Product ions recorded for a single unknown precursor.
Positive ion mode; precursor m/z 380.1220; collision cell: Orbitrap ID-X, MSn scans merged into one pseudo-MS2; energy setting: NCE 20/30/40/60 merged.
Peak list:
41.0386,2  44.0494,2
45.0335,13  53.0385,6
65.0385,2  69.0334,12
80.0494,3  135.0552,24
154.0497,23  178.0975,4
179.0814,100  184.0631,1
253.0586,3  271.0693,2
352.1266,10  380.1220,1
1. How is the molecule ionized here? [M+H]+
2. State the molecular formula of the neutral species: C18H16F3N3O3
3. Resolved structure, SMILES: O=C1NCCN(C(=O)c2cc(C3CC3)on2)C1c1ccc(C(F)(F)F)cc1
